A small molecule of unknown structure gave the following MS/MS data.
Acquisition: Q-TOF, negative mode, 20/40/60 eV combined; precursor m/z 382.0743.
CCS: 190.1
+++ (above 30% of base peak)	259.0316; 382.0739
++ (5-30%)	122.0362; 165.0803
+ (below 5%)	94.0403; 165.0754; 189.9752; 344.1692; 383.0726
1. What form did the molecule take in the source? [M-H]-
2. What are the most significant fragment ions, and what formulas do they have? 259.0316 C10H12ClN2O2S-; 122.0362 C5H4N3O-; 94.0403 C4H4N3-
3. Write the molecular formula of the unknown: C15H18ClN5O3S
4. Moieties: amide; sulfonamide; benzene ring; piperazine; aryl chloride
5. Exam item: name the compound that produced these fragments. 1-[4-(2-chlorobenzenesulfonyl)piperazin-1-yl]-3-(4H-1,2,4-triazol-3-yl)propan-1-one
6. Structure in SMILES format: O=C(CCc1nnc[nH]1)N1CCN(S(=O)(=O)c2ccccc2Cl)CC1
